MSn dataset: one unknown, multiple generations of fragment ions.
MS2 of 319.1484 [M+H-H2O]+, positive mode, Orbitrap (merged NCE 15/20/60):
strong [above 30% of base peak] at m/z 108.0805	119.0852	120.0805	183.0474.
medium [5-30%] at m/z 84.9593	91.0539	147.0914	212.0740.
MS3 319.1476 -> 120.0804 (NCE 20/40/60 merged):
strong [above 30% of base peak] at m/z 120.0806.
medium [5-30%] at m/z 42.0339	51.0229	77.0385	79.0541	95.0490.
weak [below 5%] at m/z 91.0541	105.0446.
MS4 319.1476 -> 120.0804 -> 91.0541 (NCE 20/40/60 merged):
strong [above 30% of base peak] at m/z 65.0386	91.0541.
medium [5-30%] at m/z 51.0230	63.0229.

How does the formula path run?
C17H23N2O2S+ -(C9H13NO2S)-> C8H10N+ -(CH3N)-> C7H7+
FORMULA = C17H24N2O3S
SMILES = Cc1cc(C)c(S(=O)(=O)NCCC(O)c2cccn2C)cc1C
